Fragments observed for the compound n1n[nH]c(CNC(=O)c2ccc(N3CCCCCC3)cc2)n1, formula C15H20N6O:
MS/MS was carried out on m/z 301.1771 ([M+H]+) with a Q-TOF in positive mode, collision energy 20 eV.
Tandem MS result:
m/z|intensité|attribution
46.0134|45|
100.1097|45|C6H14N+
135.0528|280|C7H7N2O+
202.1179|615|
202.1223|999|C13H16NO+
301.1739|211|C15H21N6O+
Ion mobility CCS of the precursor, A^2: 242.6
